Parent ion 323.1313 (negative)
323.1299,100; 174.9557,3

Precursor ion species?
[M-H]-
Possible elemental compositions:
C18H17FN4O (-0.2 ppm), C12H25ClN4O2S (-0.3 ppm), C8H15F3N10O (+1.0 ppm), C15H18F2N4O2 (-3.7 ppm), C11H14F2N10 (+4.6 ppm); 22 CHNOPSFCl formulas within 5 ppm
Neutral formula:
C18H17FN4O
MS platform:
Orbitrap ID-X
CE:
NCE 20%
